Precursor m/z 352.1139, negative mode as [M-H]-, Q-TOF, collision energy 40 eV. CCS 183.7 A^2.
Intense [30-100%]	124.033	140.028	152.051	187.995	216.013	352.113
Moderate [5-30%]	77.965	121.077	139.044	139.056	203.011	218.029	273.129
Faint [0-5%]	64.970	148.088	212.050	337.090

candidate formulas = C16H20FN3O3S (+0.7 ppm), C13H24NO8P (-7.9 ppm), C12H16FN9OS (+8.3 ppm); 80 CHNOPSFCl formulas within 10 ppm
formula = C16H20FN3O3S
fragments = 218.029 C8H9FNO3S-, 216.013 C8H7FNO3S-, 121.077 C7H9N2-, 77.965 NO2S-, 64.970 HO2S-
groups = methoxy; sulfonamide; benzene ring; imidazole; aryl fluoride
smiles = COc1ccc(S(=O)(=O)NCC2CCc3nccn3C2)c(C)c1F
